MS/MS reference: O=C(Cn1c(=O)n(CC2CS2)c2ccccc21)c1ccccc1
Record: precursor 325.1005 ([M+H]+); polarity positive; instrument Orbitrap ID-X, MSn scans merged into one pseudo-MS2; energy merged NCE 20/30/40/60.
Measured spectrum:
Peak m/z & Relative [%] & Ion \\
44.9792 & 29 & CHS+ \\
73.0104 & 100 & C3H5S+ \\
91.0540 & 12 & C7H7+ \\
185.0709 & 9 & C11H9N2O+ \\
221.1074 & 18 & C15H13N2+ \\
253.0971 & 7 & C15H13N2O2+ \\
291.1130 & 16 & C18H15N2O2+ \\
325.1006 & 64 & C18H17N2O2S+ \\
